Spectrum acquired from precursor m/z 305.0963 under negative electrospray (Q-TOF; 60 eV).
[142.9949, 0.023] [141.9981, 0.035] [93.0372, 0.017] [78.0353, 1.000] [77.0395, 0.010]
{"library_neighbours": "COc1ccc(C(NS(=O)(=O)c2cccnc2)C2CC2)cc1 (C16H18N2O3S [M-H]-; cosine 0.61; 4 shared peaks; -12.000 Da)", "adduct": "[M-H]-", "neutral_mass": "306.1038", "candidate_formulas": "C15H18N2O3S (-0.8 ppm), C10H21F2O6P (-2.6 ppm), C11H21ClF2O5 (-3.2 ppm), C14H23ClO3S (-6.8 ppm); 52 CHNOPSFCl formulas within 10 ppm", "formula": "C15H18N2O3S", "smiles": "O=S(=O)(NC(C)(COC)c1ccccc1)c1cccnc1"}
